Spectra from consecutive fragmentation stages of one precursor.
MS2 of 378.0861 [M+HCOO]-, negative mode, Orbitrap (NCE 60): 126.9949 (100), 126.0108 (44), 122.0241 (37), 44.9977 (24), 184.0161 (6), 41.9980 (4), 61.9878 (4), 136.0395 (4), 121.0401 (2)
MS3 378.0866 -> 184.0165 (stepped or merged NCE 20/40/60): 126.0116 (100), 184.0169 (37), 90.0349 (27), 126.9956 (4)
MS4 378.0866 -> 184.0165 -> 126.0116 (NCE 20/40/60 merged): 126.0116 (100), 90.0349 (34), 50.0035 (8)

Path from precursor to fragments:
C17H17ClN3O5- -(C9H10N2O3)-> C8H7ClNO2- -(C2H2O2)-> C6H5ClN-
- Neutral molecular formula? C16H16ClN3O3
- Inferred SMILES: O=C(COc1ccccc1Cl)NCCNC(=O)c1cccnc1
